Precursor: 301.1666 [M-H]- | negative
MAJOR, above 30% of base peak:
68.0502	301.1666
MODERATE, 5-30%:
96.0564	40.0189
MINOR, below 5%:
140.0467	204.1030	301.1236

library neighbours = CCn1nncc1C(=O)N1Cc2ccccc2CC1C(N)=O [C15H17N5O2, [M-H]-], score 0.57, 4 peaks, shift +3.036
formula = C16H22N4O2
precursor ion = C16H21N4O2-
fragments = 96.0564 C4H6N3-, 40.0189 C2H2N-
smiles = CCn1nncc1C(=O)NC(C)c1ccc(OC(C)C)cc1
instrument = Orbitrap ID-X
collision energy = NCE 20%
